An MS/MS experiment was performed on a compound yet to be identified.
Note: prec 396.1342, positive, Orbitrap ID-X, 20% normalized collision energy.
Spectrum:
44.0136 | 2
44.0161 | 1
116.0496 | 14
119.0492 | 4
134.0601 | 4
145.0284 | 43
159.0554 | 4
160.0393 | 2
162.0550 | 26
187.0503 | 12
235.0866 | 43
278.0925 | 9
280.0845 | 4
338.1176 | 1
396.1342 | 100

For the [M+H]+ case the neutral comes to 396.1342 - 1.0073 = 395.1269 Da.
77 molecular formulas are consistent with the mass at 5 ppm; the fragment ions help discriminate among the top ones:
C24H17N3O3 -0.2 ppm, 98%
C15H19FN7O3P -0.5 ppm, 98%
C14H15F2N9O3 +0.8 ppm, 98%
C11H16F3N9O4 -2.1 ppm, 88%
C18H18N7O2P +2.4 ppm, 95%
Candidate C24H17N3O3 preferred (-0.2 ppm, RDBE 18); candidates such as C14H15F2N9O3 achieve the same coverage only with more heteroatom kinds.
Diagnostic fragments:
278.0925 C16H12N3O2+, loss of C8H6O
235.0866 C15H11N2O+, loss of C9H7NO2
187.0503 C10H7N2O2+, loss of C14H11NO
162.0550 C9H8NO2+, loss of C15H10N2O
159.0554 C9H7N2O+, loss of C15H11NO2
145.0284 C9H5O2+, loss of C15H13N3O
116.0496 C8H6N+, loss of C16H12N2O3
Bond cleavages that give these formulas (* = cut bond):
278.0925 *C(=O)NN=Cc1ccc(OCc2ccccc2C#N)cc1
235.0866 *N=Cc1ccc(OCc2ccccc2C#N)cc1
187.0503 *C=NNC(=O)c1cc2ccccc2o1
162.0550 *NC(=O)c1cc2ccccc2o1
Conclusion: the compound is N#Cc1ccccc1COc1ccc(C=NNC(=O)c2cc3ccccc3o2)cc1, formula C24H17N3O3.
